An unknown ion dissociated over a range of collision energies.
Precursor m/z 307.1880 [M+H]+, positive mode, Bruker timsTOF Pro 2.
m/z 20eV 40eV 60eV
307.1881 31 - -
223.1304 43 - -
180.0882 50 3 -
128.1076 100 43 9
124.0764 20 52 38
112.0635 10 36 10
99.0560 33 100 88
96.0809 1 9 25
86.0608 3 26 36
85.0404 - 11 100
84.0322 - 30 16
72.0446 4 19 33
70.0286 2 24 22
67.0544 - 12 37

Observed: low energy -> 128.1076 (C7H14NO+) base peak; high energy -> 85.0404 (C3H5N2O+) base peak.
FORMULA: C14H22N6O2
SMILES: O=C(NCc1nnnn1CC1CC1)N1CCOCC1C1CC1
